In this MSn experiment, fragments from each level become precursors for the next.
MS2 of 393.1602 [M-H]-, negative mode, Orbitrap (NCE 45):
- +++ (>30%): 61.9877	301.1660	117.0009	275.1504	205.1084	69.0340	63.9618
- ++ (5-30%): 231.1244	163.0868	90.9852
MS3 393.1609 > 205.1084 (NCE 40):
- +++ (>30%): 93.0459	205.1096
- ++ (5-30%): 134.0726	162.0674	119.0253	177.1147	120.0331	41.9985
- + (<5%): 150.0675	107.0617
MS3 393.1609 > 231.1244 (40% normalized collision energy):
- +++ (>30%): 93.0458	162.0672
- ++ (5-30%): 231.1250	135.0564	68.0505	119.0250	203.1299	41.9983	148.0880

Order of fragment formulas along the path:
C18H25N4O4S- -(C8H12O3S)-> C10H13N4O-
C18H25N4O4S- -(C6H10O3S)-> C12H15N4O-
Which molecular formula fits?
C18H26N4O4S
Deduced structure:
CC(C)C(=O)Nc1cc(C(=O)N2CCN(C3CCS(=O)(=O)C3)CC2)ccn1
